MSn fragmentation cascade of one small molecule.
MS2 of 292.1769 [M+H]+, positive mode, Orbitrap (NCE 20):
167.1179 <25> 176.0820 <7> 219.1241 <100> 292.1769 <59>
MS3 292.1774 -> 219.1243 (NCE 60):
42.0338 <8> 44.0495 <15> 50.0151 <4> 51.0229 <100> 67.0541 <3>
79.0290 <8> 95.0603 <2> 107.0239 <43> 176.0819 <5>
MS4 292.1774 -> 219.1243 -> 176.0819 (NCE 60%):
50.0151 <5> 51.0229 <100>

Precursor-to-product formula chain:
C14H22N5O2+ -(C3H7NO)-> C11H15N4O+ -(C2H5N)-> C9H10N3O+
State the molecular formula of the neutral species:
C14H21N5O2
Suggested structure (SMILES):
O=C(NC1CCN(CC(=O)N(C)C)CC1)c1ccnnc1
